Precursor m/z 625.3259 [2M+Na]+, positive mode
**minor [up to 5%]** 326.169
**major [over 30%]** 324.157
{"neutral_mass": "301.1678", "formula": "C18H23NO3", "instrument": "Bruker timsTOF Pro 2", "collision_energy": "60 eV", "ccs": "249.3"}
